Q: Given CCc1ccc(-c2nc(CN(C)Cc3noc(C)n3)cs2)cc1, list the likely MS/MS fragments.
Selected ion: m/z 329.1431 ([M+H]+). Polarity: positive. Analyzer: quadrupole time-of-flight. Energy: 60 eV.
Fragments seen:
m/z:
132.081; 117.058; 70.995; 202.069; 162.010; 187.045; 147.027
RelativeIntensity:
100; 19; 16; 7; 5; 2; 2
label:
-; -; -; C12H12NS+; -; C11H9NS+; -
CCS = 178.4
